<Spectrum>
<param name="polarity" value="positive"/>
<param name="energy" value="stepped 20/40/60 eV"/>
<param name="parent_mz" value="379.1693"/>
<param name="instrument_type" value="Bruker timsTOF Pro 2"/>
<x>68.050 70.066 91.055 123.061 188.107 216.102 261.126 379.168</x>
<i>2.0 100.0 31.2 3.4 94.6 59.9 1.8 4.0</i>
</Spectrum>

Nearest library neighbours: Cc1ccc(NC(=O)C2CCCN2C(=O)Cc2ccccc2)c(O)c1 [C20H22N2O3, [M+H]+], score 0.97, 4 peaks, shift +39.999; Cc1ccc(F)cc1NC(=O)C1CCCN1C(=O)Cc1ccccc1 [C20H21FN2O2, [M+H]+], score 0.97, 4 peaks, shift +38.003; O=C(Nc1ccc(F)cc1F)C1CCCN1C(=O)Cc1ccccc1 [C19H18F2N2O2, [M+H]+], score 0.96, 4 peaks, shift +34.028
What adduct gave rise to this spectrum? [M+H]+
Formula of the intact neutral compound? C19H26N2O4S
Fragmentation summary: 216.102 C13H14NO2+, 188.107 C12H14NO+, 91.055 C7H7+, 70.066 C4H8N+
rdbe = 8
What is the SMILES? CC1(C)CN(C(=O)C2CCCN2C(=O)Cc2ccccc2)CCS1(=O)=O
Structure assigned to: 2,2-dimethyl-4-[1-(2-phenylacetyl)pyrrolidine-2-carbonyl]-1lambda6-thiomorpholine-1,1-dione
